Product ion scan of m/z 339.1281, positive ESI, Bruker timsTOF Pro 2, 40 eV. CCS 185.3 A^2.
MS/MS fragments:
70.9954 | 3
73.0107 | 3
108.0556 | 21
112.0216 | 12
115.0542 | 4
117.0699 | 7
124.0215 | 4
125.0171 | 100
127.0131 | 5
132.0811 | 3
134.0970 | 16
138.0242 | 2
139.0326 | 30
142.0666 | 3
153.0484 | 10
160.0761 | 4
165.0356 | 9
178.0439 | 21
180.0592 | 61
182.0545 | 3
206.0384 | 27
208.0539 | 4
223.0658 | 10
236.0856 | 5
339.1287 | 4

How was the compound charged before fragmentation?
[M+H]+
What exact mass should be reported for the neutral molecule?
338.1201
Formula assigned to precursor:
C18H19N4OS+
Which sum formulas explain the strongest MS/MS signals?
206.0384 C9H8N3OS+, 180.0592 C8H10N3S+, 178.0439 C8H8N3S+, 134.0970 C9H12N+, 125.0171 C5H5N2S+
Ion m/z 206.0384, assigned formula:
C9H8N3OS+
The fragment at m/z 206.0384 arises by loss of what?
C9H11N
Candidate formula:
C18H18N4OS
RDBE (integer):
12
Substructures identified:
amide, benzene ring, pyrazole, thiazole
Top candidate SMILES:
Cc1nc(-c2cnn(C)c2)sc1C(=O)NC1(c2ccccc2)CC1
Putative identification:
4-methyl-2-(1-methyl-1H-pyrazol-4-yl)-N-(1-phenylcyclopropyl)-1,3-thiazole-5-carboxamide
